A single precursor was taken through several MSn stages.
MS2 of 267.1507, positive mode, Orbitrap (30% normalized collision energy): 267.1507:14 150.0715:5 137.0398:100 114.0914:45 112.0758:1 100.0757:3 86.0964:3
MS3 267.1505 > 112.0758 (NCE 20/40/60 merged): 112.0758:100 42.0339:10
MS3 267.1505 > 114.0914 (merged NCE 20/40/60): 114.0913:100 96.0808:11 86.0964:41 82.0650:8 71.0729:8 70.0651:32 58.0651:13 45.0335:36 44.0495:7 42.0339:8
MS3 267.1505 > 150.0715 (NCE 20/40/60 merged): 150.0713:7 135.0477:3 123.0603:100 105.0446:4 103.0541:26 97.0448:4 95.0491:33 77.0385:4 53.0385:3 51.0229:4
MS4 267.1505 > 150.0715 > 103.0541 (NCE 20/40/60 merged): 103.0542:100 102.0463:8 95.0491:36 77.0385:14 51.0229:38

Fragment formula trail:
C14H20FN2O2+ -(C8H10FNO)-> C6H10NO+
C14H20FN2O2+ -(C8H8FNO)-> C6H12NO+
C14H20FN2O2+ -(C5H11NO2)-> C9H9FN+ -(CH2FN)-> C8H7+
Which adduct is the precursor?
[M+H]+
What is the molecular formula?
C14H19FN2O2
Tentative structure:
Cc1cc(C(=O)NCC2CN(C)CCO2)ccc1F
